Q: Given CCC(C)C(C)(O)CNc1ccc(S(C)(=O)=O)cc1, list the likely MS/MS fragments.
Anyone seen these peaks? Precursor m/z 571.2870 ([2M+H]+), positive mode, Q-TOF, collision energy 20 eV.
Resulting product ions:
DOMINANT (over 30%): 286.146 268.138
INTERMEDIATE (5 to 30%): 184.039
MINOR (up to 5%): 184.043
CCS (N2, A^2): 241.2
